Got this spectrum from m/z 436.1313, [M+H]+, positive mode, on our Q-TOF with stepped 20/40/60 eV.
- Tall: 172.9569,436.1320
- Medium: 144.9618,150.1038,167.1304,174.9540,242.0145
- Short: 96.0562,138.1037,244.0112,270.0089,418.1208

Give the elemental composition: C20H23Cl2N5O2. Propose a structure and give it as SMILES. O=C(NCc1nnc2n1CCCCC2)C1CCCN1C(=O)c1cc(Cl)ccc1Cl.
